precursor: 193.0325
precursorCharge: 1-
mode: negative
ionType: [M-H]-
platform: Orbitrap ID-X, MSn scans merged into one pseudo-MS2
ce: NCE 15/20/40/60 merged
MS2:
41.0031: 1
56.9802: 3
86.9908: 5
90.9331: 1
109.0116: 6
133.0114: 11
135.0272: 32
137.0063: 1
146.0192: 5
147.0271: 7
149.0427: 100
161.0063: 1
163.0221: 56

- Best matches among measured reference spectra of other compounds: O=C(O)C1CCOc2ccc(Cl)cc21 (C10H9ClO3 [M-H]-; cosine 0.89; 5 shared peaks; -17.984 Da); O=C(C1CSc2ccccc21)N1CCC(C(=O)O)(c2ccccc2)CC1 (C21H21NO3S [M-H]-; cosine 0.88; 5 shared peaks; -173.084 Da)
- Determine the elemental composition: C10H10O2S
- Assign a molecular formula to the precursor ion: C10H9O2S-
- Compound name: Thiochroman-4-carboxylic Acid
- Propose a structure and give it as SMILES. O=C(O)C1CCSc2ccccc21
